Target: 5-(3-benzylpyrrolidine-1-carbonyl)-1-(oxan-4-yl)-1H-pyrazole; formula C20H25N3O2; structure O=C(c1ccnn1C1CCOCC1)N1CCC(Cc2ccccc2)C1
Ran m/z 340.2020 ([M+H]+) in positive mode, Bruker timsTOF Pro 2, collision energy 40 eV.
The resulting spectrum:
Large (> 30 %) | 95.025 [C4H3N2O+] / 162.128 [C11H16N+] / 256.145 [C15H18N3O+]
Medium (5–30 %) | 109.040 [C5H5N2O+] / 145.102 [C11H13+] / 174.128
Small (≤ 5 %) | 91.055 [C7H7+] / 117.070 [C9H9+] / 124.051 [C5H6N3O+] / 160.113 [C11H14N+] / 268.145 [C16H18N3O+]
CCS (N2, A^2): 183.7
